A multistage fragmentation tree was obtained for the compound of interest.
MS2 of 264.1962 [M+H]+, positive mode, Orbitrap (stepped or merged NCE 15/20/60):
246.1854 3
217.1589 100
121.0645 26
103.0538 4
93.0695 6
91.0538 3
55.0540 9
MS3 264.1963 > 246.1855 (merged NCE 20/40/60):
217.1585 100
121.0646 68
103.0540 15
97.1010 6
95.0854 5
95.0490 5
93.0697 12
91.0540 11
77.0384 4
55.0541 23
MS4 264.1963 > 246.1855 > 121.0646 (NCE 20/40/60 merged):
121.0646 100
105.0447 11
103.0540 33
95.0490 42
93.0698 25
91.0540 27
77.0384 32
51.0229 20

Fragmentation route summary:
C16H26NO2+ -(H2O)-> C16H24NO+ -(C8H15N)-> C8H9O+
Chemical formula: C16H25NO2. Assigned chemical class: Benzenoids > Phenol ethers. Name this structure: Emixustat. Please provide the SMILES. C(N)CC(O)c1cccc(OCC2CCCCC2)c1.
